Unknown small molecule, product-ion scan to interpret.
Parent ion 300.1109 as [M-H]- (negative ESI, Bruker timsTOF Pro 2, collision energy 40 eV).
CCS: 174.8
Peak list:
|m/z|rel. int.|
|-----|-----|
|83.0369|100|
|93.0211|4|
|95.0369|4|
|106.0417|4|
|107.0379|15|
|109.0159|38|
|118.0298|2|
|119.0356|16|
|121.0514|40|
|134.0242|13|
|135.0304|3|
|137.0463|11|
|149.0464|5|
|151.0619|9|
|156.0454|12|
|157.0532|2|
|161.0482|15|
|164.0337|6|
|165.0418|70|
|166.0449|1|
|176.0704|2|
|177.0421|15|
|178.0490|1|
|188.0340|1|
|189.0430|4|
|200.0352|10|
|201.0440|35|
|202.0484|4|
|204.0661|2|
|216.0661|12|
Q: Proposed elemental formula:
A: C14H15N5O3
Q: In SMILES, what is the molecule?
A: COc1ccc(N2CC(C(=O)Nc3nnc[nH]3)CC2=O)cc1
